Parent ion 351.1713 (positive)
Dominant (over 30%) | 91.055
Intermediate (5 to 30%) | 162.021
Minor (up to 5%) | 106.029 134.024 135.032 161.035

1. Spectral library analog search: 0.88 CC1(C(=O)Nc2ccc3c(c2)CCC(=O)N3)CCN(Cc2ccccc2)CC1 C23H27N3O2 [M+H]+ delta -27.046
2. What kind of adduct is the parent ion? [M+H]+
3. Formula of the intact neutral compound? C21H22N2O3
4. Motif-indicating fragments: 91.055 = benzyl/tropylium
5. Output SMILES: O=C(c1ccc2oc(=O)[nH]c2c1)N(Cc1ccccc1)C1CCCCC1
6. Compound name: N-benzyl-N-cyclohexyl-2-oxo-2,3-dihydro-1,3-benzoxazole-5-carboxamide
7. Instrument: Bruker timsTOF Pro 2
8. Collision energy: 60 eV
9. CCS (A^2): 187.7
